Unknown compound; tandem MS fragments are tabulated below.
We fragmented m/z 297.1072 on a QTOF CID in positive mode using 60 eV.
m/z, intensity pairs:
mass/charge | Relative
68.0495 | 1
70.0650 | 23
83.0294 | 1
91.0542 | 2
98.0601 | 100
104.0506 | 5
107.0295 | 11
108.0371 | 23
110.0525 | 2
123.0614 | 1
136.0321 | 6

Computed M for [M+H]+: 297.1072 - 1.0073 = 296.0999
Of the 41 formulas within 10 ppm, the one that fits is C14H17FN2O2S (+1.5 ppm, RDBE 7).
What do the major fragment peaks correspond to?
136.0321 C8H5FO+, loss of C6H13N2OS
108.0371 C7H5F+, loss of C7H13N2O2S
107.0295 C7H4F+, loss of C7H14N2O2S
98.0601 C5H8NO+, loss of C9H10FNOS
70.0650 C4H8N+, loss of C10H10FNO2S; pyrrolinium (proline/pyrrolidine immonium)
Our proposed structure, CSCc1cc(C(=O)NC2CC(=O)N(C)C2)ccc1F, matches the formula C14H17FN2O2S.
